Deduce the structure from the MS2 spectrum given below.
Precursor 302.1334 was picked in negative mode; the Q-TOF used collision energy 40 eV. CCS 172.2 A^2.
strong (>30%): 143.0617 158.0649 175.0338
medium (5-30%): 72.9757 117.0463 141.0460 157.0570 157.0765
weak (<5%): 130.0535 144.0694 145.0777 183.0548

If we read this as [M-H]-, the neutral should be 302.1334 + 1.0073 = 303.1407 Da.
Exam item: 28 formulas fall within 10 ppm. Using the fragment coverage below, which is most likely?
C16H21N3OS +0.5 ppm, 96%
C13H22FN3O2S -3.3 ppm, 38%
C9H18FN9S +5.6 ppm, 59%
C8H22FN5O4S +10.0 ppm, 36%
m/z 72.9757 unexplained by C9H18FN9S; explained by C16H21N3OS as C2HOS-.
Final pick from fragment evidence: C16H21N3OS, at +0.5 ppm, RDBE 8.
With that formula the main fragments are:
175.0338 C9H7N2S-, loss of C7H13NO
158.0649 C7H12NOS-, loss of C9H8N2
157.0570 C7H11NOS-, loss of C9H9N2
143.0617 C9H7N2-, loss of C7H13NOS
117.0463 C7H5N2-, loss of C9H15NOS
Cleavage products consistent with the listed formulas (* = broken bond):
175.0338 *SC(C)c1nc2ccccc2[nH]1
158.0649 *SCC(=O)NC1CCCC1
157.0570 *SCC(=O)NC1CCCC1
143.0617 *C(C)c1nc2ccccc2[nH]1
The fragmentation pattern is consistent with CC(SCC(=O)NC1CCCC1)c1nc2ccccc2[nH]1, formula C16H21N3OS.
